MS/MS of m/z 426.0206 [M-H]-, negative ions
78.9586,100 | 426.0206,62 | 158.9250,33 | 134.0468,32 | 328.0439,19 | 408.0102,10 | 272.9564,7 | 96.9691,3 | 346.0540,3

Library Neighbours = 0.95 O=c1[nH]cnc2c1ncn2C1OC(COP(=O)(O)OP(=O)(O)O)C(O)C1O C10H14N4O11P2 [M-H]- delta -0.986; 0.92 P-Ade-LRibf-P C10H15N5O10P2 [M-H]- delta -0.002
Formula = C10H15N5O10P2
Fragments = 158.9250 HO6P2-, 134.0468 C5H4N5-, 78.9586 O3P-
Diagnostic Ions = 134.0468 = deprotonated adenine; 96.9691 = dihydrogen phosphate; 78.9586 = metaphosphate
Class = Nucleosides, nucleotides, and analogues > Purine nucleotides > Purine ribonucleotides
Smiles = OC1C(COP(=O)(O)OP(=O)(O)O)OC(n2cnc3c(N)ncnc32)C1O
Name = Adenosine 5'-diphosphate
Reported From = Arabidopsis thaliana, Homo sapiens, Escherichia coli, among others
Instrument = Orbitrap ID-X
Collision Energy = stepped or merged NCE 20/30/60
